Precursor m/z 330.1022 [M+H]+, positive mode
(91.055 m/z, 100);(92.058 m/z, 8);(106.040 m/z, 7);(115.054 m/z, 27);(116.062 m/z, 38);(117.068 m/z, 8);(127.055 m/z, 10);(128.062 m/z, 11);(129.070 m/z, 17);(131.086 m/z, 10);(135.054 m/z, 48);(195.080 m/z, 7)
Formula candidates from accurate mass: C15H15N5O2S (+0.8 ppm), C10H10F3N9O (-3.4 ppm), C9H17F2N5O4S (-6.1 ppm); 60 CHNOPSFCl formulas within 10 ppm. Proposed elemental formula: C15H15N5O2S. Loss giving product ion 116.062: C6H8N5O2S. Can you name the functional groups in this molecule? sulfonamide, benzene ring. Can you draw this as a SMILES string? O=S(=O)(Nc1nc2cnccn2n1)c1ccc2c(c1)CCCC2. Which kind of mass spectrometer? Bruker timsTOF Pro 2. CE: 60 eV. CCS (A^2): 180.3.
